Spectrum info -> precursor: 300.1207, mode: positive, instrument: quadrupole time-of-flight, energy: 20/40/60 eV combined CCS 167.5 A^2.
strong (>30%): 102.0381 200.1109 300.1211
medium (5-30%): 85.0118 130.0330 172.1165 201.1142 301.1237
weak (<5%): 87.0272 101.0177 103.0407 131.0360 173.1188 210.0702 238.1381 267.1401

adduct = [M+H]+
formula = C13H21N3OS2
smiles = Cc1nnc(SC2CCCN(CC(C)(C)C)C2=O)s1
